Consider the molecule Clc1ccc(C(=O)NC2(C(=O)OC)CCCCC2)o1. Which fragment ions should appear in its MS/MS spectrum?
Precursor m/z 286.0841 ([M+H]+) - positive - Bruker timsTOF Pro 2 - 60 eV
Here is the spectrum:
72.985 19 C3H2Cl+
79.055 3 C6H7+
81.071 4 C6H9+
100.979 7 C4H2ClO+
128.974 100 C5H2ClO2+
